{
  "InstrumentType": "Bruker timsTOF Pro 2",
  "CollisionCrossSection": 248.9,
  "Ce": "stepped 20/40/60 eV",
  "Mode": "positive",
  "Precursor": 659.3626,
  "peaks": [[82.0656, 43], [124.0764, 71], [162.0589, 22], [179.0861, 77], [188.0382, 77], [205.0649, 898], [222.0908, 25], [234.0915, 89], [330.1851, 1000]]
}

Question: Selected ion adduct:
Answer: [2M+H]+
Question: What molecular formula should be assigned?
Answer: C15H27N3O3S
Question: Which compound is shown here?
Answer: N-[(1-cyclopropylcyclobutyl)methyl]-4-(sulfamoylmethyl)piperidine-1-carboxamide
Question: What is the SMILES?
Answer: NS(=O)(=O)CC1CCN(C(=O)NCC2(C3CC3)CCC2)CC1
